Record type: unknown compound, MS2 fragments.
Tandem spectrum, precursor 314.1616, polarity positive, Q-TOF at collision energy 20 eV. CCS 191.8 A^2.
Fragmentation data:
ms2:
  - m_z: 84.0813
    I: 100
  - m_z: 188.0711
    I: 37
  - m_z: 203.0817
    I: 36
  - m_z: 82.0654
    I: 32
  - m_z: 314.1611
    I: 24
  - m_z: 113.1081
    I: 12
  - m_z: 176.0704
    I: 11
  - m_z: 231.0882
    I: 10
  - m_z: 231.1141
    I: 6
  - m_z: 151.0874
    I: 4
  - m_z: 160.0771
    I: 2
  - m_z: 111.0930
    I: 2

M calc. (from [M+H]+): 314.1616 - 1.0073 = 313.1543 Da
Elemental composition C16H19N5O2 (+1.4 ppm, RDBE 10), picked from 26 formulas within 10 ppm.
My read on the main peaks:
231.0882 C11H11N4O2+, loss of C5H9N
84.0813 C5H10N+, loss of C11H10N4O2; tetrahydropyridinium (piperidine type)
82.0654 C5H8N+, loss of C11H12N4O2
Identified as n1(C2CCNCC2)cc(C(=O)Nc2ccc3c(c2)CCO3)nn1 (molecular formula C16H19N5O2).
